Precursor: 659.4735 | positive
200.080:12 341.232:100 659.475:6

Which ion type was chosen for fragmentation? [2M+Na]+. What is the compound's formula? C18H30N4O. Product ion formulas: 341.232 C18H30N4NaO+, 200.080 C9H11N3NaO+. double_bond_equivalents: 6. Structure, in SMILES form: N1(C(=O)NCc2cn3c(n2)CCCC3)CC(C(C)C)C1C(C)C. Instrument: Bruker timsTOF Pro 2. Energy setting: stepped 20/40/60 eV. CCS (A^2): 265.5.
